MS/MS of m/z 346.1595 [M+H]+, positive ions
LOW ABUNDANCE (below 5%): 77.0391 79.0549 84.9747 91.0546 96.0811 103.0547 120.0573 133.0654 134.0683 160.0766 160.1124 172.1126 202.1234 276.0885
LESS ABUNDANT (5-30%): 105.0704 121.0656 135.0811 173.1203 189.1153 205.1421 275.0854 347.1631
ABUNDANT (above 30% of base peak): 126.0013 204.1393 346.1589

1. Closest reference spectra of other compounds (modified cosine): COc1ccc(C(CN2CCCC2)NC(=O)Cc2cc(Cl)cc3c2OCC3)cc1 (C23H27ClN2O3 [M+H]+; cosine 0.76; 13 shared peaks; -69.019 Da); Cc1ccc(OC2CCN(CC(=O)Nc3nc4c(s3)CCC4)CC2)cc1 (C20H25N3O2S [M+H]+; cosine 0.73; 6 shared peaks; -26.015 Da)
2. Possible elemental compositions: C18H20F5N (+1.8 ppm), C18H23N3O2S (+3.3 ppm), C13H24ClN7S (+5.7 ppm); 57 CHNOPSFCl formulas within 10 ppm
3. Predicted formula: C18H23N3O2S
4. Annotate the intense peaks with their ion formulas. 275.0854 C14H15N2O2S+; 204.1393 C13H18NO+; 126.0013 C5H4NOS+
5. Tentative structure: COc1ccc(C(CN2CCCC2)NC(=O)c2csnc2C)cc1
6. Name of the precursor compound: N-[1-(4-methoxyphenyl)-2-(pyrrolidin-1-yl)ethyl]-3-methyl-1,2-thiazole-4-carboxamide
7. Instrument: Bruker timsTOF Pro 2
8. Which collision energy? 20/40/60 eV combined
9. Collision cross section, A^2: 187.3
